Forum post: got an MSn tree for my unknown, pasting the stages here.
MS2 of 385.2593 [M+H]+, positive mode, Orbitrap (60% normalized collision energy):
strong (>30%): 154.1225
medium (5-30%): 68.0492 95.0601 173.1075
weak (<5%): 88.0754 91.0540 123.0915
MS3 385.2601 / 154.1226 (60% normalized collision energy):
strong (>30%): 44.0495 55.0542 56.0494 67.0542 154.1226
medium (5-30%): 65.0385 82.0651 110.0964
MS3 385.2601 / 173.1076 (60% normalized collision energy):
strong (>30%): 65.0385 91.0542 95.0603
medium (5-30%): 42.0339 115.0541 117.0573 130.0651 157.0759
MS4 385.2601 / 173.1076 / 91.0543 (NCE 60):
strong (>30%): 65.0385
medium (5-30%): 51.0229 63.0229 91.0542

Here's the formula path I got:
C22H33N4O2+, minus C13H17N3O gives C9H16NO+
C22H33N4O2+, minus C11H20N2O2 gives C11H13N2+, minus C4H6N2 gives C7H7+
Q: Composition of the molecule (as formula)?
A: C22H32N4O2
Q: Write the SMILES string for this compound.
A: c1cc(C2=CC3CCC(C2)N3C(=O)CC2(N3CCOCC3)CCCC2)n(C)n1
